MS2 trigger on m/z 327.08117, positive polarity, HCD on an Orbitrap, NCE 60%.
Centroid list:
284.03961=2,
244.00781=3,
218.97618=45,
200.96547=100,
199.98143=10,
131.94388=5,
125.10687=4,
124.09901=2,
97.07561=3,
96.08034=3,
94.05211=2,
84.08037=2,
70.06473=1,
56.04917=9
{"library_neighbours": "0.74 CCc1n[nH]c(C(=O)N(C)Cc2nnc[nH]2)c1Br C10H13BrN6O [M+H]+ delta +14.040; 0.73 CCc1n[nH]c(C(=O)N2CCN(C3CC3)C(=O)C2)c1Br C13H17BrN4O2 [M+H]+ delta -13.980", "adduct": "[M+H]+", "neutral_mass": "326.0742", "formula": "C13H19BrN4O", "groups": "amide, tertiary amine, piperazine, pyrrolidine, pyrazole, aryl bromide", "smiles": "Cc1c(Br)c(C(=O)N2CCN3CCCC3C2)nn1C"}
